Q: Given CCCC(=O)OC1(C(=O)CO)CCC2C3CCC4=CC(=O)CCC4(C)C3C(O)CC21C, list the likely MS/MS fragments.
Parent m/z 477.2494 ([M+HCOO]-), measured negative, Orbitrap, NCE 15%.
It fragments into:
strong (>30%): 44.9979 [CHO2-]
medium (5-30%): 87.0448 [C4H7O2-] 343.1902 [C21H27O4-] 477.2473
weak (<5%): 389.1954 [C22H29O6-] 431.2420 [C25H35O6-]
